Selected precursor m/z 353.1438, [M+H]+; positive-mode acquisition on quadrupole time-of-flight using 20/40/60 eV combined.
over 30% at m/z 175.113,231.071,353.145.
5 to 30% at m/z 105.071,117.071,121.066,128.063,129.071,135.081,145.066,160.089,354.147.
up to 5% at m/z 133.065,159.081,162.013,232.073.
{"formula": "C19H20N4OS", "fragments": "231.071 C11H11N4S+, 175.113 C12H15O+, 145.066 C10H9O+", "smiles": "COc1ccc(C2CCCN2c2nnc(-c3ccccn3)s2)cc1C"}
